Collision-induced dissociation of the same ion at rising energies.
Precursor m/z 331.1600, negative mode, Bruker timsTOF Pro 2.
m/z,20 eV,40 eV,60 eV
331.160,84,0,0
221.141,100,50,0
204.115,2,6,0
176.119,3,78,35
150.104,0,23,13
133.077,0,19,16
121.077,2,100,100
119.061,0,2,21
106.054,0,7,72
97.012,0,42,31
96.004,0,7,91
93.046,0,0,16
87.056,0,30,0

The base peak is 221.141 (C11H17N4O-) when the collision energy is low and 121.077 (C7H9N2-) when it is high.
{"adduct": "[M-H]-", "formula": "C17H24N4OS", "smiles": "CC(C(=O)NCCc1cccs1)N1CCCC(c2ccn[nH]2)C1"}
